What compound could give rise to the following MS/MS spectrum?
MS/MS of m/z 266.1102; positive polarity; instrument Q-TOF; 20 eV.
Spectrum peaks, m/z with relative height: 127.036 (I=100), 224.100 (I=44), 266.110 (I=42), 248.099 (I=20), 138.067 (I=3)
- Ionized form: [M+H]+
- Based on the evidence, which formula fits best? C13H13F2N3O
- Give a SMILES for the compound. CC(=O)Nc1c(C)cnn1Cc1cc(F)ccc1F
